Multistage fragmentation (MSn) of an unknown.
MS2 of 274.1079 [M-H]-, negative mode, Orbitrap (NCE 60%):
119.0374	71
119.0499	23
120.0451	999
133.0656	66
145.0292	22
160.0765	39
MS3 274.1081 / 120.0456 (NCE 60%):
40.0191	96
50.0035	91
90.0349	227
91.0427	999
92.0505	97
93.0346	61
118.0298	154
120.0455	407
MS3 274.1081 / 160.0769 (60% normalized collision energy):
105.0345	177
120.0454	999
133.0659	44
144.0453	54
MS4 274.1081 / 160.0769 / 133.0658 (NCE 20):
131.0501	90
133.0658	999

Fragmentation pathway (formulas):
C15H16NO4-, minus C8H10O3 gives C7H6NO-
C15H16NO4-, minus C5H6O3 gives C10H10NO-, minus CHN gives C9H9O-
1. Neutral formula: C15H17NO4
2. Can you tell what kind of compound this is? Benzene and substituted derivatives / Benzoyl derivatives
3. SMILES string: CC(O)C=CC1OC(=O)CC1Nc1ccc(C=O)cc1
4. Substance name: Obscurolide A2
